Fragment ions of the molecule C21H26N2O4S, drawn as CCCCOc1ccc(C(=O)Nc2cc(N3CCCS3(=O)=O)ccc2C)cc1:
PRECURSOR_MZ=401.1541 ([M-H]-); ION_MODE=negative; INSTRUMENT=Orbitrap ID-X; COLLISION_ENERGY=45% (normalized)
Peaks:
1) 63.9618=21 O2S-
2) 93.0339=2 C6H5O-
3) 237.0659=7 C14H9N2O2-
4) 251.0815=13 C15H11N2O2-
5) 252.0894=15 C15H12N2O2-
6) 279.1129=4 C17H15N2O2-
7) 309.1598=100 C19H21N2O2-
8) 337.1912=4 C21H25N2O2-
9) 401.1528=3 C21H25N2O4S-
